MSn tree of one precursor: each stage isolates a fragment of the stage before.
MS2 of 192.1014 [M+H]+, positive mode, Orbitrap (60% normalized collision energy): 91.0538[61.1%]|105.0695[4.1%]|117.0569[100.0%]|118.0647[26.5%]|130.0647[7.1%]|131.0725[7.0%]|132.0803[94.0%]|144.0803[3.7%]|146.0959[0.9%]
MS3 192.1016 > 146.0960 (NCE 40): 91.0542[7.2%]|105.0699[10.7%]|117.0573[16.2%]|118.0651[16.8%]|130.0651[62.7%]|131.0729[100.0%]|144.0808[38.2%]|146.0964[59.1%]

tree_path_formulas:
C11H14NO2+ -(CH2O2)-> C10H12N+
Elemental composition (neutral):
C11H13NO2
Structural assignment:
O=C(O)CC1CN(C)c2ccccc21
